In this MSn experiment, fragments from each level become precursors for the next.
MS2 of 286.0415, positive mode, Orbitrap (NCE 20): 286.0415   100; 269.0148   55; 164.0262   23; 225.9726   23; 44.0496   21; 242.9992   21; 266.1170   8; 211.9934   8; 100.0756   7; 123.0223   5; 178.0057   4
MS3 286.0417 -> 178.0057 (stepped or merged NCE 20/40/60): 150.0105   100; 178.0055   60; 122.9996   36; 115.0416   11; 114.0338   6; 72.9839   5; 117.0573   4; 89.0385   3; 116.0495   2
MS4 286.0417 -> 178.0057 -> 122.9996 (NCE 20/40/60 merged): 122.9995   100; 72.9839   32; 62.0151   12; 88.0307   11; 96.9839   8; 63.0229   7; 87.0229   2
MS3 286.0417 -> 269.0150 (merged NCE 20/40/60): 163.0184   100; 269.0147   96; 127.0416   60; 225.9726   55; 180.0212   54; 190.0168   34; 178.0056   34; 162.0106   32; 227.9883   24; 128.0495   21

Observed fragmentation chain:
C11H13ClN3O2S+ -(H3N)-> C11H10ClN2O2S+
Q: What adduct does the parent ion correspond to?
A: [M+H]+
Q: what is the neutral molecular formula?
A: C11H12ClN3O2S
Q: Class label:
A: Isoquinolines and derivatives
Q: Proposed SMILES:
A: NCCNS(=O)(=O)c1ccc(Cl)c2ccncc12
